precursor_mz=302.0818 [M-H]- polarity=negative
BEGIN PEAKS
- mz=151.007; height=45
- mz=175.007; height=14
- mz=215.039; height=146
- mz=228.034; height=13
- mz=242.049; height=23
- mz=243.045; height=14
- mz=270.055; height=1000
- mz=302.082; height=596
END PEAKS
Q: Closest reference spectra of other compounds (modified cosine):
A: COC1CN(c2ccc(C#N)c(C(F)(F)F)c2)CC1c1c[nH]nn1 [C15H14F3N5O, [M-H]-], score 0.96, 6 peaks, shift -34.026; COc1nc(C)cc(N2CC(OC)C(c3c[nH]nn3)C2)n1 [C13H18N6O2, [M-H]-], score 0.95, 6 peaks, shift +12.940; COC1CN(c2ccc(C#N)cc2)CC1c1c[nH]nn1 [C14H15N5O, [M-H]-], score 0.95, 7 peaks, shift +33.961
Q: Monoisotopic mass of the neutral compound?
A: 303.0887
Q: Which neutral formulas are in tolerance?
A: C17H15F2NS (-0.8 ppm), C14H14ClN5O (+1.3 ppm), C9H19FNO7P (+2.5 ppm), C8H18FN3O6S (-3.2 ppm), C16H14FNO4 (-5.3 ppm); 53 CHNOPSFCl formulas within 10 ppm
Q: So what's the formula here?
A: C14H14ClN5O
Q: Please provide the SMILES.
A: COC1CN(c2ccc(C#N)c(Cl)c2)CC1c1c[nH]nn1
Q: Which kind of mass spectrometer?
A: Bruker timsTOF Pro 2
Q: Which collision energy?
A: 20 eV
Q: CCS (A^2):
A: 174.8
